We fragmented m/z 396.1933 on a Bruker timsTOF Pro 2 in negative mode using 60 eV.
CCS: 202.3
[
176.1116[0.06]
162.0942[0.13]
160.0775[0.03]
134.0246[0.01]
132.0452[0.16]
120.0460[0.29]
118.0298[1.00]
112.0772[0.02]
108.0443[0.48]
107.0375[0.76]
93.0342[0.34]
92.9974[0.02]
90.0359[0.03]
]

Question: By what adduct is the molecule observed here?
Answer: [M-H]-
Question: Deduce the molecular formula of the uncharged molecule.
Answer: C22H27N3O4
Question: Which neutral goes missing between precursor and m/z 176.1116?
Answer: C11H12N2O3
Question: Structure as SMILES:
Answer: O=C(c1ccco1)N1CCC(NC(=O)CN2CC(CC)Oc3ccccc32)CC1
